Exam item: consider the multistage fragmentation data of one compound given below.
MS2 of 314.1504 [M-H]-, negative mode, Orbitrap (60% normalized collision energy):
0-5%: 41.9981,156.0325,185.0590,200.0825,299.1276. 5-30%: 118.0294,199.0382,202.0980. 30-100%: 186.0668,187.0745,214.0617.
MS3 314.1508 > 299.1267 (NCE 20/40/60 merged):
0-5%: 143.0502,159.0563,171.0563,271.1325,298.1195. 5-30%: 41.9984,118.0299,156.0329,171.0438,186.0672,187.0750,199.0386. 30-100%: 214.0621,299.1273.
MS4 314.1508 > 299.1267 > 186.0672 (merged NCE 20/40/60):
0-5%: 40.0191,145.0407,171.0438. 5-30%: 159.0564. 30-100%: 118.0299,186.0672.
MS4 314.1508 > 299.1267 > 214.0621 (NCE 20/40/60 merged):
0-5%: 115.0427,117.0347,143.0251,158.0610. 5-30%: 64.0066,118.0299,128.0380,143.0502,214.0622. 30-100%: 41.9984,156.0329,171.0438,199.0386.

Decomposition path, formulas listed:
C17H20N3O3- -(CH3)-> C16H17N3O3- -(C6H9O2)-> C10H8N3O-
C17H20N3O3- -(CH3)-> C16H17N3O3- -(C5H9O)-> C11H8N3O2-
- Composition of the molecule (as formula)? C17H21N3O3
- Which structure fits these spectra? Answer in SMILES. C1CC(C(=O)Nc2cc(-c3cccc(OC)c3)nn2C)CCO1
